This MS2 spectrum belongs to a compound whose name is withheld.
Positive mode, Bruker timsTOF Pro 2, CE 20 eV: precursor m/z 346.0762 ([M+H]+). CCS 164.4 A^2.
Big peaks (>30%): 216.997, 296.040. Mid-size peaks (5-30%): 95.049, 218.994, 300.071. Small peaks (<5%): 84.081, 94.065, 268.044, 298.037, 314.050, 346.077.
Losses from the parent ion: CH2O2 (formic acid (or H2O + CO)) to 300.071. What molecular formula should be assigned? C14H16FNO6S. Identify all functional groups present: carboxylic acid, ester, methoxy, sulfonamide, benzene ring, pyrrolidine, aryl fluoride. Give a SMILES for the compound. COC(=O)c1c(F)cccc1S(=O)(=O)N1CCCC1(C)C(=O)O. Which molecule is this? 1-[3-fluoro-2-(methoxycarbonyl)benzenesulfonyl]-2-methylpyrrolidine-2-carboxylic acid.
